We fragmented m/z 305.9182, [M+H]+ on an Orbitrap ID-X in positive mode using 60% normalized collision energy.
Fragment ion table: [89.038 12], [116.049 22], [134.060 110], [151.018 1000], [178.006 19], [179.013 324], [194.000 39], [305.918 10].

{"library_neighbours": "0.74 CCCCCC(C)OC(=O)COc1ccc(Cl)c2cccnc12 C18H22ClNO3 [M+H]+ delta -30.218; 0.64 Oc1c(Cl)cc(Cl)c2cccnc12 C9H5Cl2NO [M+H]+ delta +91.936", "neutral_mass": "304.9104", "formula": "C9H5ClINO", "precursor_ion": "C9H6ClINO+", "class": "Organoheterocyclic compounds > Quinolines and derivatives > Haloquinolines", "smiles": "Oc1c(I)cc(Cl)c2cccnc12", "name": "clioquinol"}
